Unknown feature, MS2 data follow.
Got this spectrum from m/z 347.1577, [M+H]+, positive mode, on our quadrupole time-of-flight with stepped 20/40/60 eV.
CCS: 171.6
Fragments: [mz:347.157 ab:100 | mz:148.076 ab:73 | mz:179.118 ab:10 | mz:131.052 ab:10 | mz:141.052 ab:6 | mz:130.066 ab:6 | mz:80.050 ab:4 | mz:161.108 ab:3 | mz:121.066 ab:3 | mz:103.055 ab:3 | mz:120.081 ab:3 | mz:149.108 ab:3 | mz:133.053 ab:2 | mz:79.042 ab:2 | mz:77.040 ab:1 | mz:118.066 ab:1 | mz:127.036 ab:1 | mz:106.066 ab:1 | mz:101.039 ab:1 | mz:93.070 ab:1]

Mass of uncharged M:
346.1493
Any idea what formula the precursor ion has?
C19H21F2N2O2+
Fragment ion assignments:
179.118 C10H15N2O+, 161.108 C10H13N2+, 141.052 C8H7F2+
The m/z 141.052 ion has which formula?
C8H7F2+
Loss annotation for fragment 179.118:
C9H6F2O
Q: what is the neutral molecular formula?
C19H20F2N2O2
Unsaturation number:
10
Please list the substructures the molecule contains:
amide; benzene ring; pyridine; aryl fluoride
Annotation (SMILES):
C1COC(c2cccnc2)C1N(C)C(=O)CCc1cccc(F)c1F
